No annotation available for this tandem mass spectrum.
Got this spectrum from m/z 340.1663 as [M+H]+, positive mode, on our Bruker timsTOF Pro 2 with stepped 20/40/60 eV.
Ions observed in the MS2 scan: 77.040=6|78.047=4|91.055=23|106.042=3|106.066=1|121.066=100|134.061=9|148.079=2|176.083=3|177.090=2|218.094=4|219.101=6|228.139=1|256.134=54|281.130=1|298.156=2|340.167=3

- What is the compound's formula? C19H21N3O3
- Molecule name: 3-[(3-methoxyphenyl)methoxy]-2-methyl-N-[(5-methyl-1,2,4-oxadiazol-3-yl)methyl]aniline
- Any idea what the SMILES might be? COc1cccc(COc2cccc(NCc3noc(C)n3)c2C)c1
